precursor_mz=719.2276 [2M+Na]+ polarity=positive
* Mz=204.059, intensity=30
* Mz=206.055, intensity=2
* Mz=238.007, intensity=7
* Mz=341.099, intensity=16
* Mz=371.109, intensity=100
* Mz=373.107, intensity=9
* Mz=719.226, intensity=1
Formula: C19H21FO3S
Smiles: CC(C)c1ccc(CS(=O)Cc2cc(F)cc3c2OCOC3)cc1
Instrument: Bruker timsTOF Pro 2
Collision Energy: 20/40/60 eV combined
Ccs: 255.3
